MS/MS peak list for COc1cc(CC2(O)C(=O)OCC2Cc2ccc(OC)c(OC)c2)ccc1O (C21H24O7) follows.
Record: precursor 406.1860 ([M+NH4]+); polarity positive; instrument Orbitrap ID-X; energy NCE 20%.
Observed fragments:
Strong	247.096 [C14H15O4+],151.075 [C9H11O2+],343.153 [C20H23O5+],325.143 [C20H21O4+],137.059 [C8H9O2+]
Medium	371.148 [C21H23O6+],203.106 [C13H15O2+],189.091 [C12H13O2+]
